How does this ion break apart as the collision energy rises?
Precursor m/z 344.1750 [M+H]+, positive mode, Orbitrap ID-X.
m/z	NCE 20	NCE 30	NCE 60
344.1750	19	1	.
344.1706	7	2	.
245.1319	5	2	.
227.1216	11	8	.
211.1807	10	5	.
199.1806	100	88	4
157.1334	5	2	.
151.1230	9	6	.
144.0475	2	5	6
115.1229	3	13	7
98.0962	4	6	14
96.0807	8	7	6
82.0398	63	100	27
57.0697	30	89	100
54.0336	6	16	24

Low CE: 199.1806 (C11H23N2O+) most intense. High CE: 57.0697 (C4H9+) most intense.
Question: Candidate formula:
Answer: C14H25N5O3S
Question: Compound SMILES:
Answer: Cn1nncc1S(=O)(=O)N1CCCC(CNC(=O)C(C)(C)C)C1
